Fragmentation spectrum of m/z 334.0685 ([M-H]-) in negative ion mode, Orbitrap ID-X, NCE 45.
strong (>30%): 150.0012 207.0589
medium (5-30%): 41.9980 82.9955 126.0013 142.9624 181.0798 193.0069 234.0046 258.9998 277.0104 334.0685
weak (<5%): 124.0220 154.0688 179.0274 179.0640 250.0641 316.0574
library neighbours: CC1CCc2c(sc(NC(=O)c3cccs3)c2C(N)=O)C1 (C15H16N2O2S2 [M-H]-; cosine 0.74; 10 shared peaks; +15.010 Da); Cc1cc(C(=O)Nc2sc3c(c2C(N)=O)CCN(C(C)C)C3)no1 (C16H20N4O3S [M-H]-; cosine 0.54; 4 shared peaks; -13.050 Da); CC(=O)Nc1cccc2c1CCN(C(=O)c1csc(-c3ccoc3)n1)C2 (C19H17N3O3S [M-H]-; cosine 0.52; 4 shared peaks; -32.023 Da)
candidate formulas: C10H9F4N7O2 (+1.2 ppm), C15H17N3O2S2 (-1.3 ppm), C8H14F4N5O3P (-3.8 ppm); 43 CHNOPSFCl formulas within 5 ppm
formula: C15H17N3O2S2
precursor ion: C15H16N3O2S2-
fragments: 207.0589 C10H11N2OS-, 193.0069 C8H5N2O2S-, 181.0798 C9H13N2S-, 150.0012 C7H4NOS-, 41.9980 CNO-
smiles: CCN1CCc2c(sc(NC(=O)c3cccs3)c2C(N)=O)C1
